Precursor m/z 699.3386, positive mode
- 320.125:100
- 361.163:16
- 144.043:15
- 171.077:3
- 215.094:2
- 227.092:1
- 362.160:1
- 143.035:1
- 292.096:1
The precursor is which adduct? [2M+Na]+. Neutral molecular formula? C19H22N4O2. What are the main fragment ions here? 361.163 C19H22N4NaO2+; 144.043 C7H7NNaO+. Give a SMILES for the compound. C=CCOc1ccccc1CNC(=O)c1ccnc(N2CCCC2)n1. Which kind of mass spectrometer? Bruker timsTOF Pro 2. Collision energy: 60 eV. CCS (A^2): 259.6.
